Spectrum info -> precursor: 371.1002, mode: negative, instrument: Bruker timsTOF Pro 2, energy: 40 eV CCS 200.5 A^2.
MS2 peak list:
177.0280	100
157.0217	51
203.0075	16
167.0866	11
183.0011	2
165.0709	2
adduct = [M-H]-
formula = C20H15F3N2O2
fragments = 203.0075 C7H2F3N2O2-; 177.0280 C6H4F3N2O-; 157.0217 C6H3F2N2O-
smiles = O=C(Nc1cc(C(F)(F)F)c[nH]c1=O)C(c1ccccc1)c1ccccc1
